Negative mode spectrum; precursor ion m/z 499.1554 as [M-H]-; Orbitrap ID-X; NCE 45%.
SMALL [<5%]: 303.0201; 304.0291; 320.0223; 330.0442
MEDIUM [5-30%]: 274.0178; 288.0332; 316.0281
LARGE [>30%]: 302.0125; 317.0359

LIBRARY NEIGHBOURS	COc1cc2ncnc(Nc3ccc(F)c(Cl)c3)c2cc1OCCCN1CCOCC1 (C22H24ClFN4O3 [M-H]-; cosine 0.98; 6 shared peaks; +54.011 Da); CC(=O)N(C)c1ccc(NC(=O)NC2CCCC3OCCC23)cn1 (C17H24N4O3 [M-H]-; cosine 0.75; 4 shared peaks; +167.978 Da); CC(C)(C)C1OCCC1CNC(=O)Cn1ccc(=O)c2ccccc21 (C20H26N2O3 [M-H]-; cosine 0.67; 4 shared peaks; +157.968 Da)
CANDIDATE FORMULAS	C25H26ClFN4O4 (0.0 ppm), C25H25F5O5 (+0.9 ppm), C27H17FN10 (+1.0 ppm), C18H28F3N4O7P (-4.2 ppm), C15H27Cl2F5N8O (+4.3 ppm); 209 CHNOPSFCl formulas within 5 ppm
FORMULA	C25H26ClFN4O4
CLASS	Organoheterocyclic compounds > Diazanaphthalenes > Benzodiazines
SMILES	c12cc(OCCN3CC4(CC4)C4(C3)OCCO4)c(OC)cc1ncnc2Nc1ccc(F)c(Cl)c1
NAME	Simotinib
